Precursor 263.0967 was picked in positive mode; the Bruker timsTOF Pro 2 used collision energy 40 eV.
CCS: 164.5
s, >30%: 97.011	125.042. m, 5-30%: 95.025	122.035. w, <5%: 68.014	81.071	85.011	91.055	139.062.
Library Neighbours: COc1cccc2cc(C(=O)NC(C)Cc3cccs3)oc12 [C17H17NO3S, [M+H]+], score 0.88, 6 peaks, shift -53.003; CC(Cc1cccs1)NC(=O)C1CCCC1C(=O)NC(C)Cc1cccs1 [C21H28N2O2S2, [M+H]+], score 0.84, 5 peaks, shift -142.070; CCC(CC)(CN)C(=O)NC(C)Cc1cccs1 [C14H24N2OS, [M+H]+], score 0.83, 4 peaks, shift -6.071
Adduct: [M+H]+
Neutral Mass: 262.0888
Candidate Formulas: C12H20ClO2P (+1.8 ppm), C12H14N4OS (+2.3 ppm), C9H12F6N2 (-4.0 ppm), C11H19ClN2OS (-4.7 ppm), C7H14F4N4S (+7.2 ppm); 23 CHNOPSFCl formulas within 10 ppm
Formula: C12H14N4OS
Fragments: 139.062 C5H7N4O+, 125.042 C7H9S+, 122.035 C5H4N3O+, 97.011 C5H5S+
Rdbe: 8
Smiles: CCC(NC(=O)c1cncnc1N)c1cccs1
Name: 4-amino-N-[1-(thiophen-2-yl)propyl]pyrimidine-5-carboxamide
